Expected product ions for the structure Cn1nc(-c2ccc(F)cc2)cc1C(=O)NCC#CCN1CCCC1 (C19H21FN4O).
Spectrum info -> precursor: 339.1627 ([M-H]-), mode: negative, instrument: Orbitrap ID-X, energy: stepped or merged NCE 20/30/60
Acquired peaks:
52.0187 4
54.0344 79
94.0300 2
100.0186 2
108.0815 33
120.0252 16
147.0560 2
155.0617 3
163.0871 13
175.0674 64
219.0570 5
241.0782 8
242.0747 2
268.0888 36
286.0989 4
312.1520 4
339.1617 100
